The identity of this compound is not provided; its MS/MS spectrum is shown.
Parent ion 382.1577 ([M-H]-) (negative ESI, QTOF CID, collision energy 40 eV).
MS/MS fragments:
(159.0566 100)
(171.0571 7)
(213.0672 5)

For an [M-H]- ion, the uncharged species has mass 382.1577 + 1.0073 = 383.1650 Da.
Of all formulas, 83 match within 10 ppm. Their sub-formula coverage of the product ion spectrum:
C21H22FN3O3 +1.2 ppm, 100%
C18H27Cl2N5 +1.6 ppm, 100%
C17H21N9S +2.4 ppm, 100%
C13H21N9O5 -4.1 ppm, 100%
Both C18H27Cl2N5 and C21H22FN3O3 rationalize the MS/MS pattern to the same extent, and the correct formula is C21H22FN3O3 (+1.2 ppm, RDBE 12).
So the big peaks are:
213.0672 C12H9N2O2-, loss of C9H12FNO
159.0566 C9H7N2O-, loss of C12H14FNO2
Structure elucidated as c1cccc2c(=O)[nH]c(CCCC(=O)N(C)Cc3ccc(OC)c(F)c3)nc12; its formula is C21H22FN3O3.
